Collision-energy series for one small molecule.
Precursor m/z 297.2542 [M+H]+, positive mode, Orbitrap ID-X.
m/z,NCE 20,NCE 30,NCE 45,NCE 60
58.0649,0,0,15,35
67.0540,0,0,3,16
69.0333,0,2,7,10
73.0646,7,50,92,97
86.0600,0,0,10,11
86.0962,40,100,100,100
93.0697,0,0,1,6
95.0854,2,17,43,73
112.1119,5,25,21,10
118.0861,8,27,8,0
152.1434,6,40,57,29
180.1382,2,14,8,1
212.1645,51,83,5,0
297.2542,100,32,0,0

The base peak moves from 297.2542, C17H33N2O2+, at the lowest energy to 86.0962, C5H12N+, at the highest.
Q: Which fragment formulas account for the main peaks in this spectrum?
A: 212.1645 C12H22NO2+, 180.1382 C11H18NO+, 152.1434 C10H18N+, 118.0861 C5H12NO2+, 112.1119 C7H14N+, 95.0854 C7H11+, 86.0962 C5H12N+, 86.0600 C4H8NO+
Q: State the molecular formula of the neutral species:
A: C17H32N2O2
Q: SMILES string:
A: COC(C)(C)C(=O)NCC1(N2CCCCC2)CCCCC1
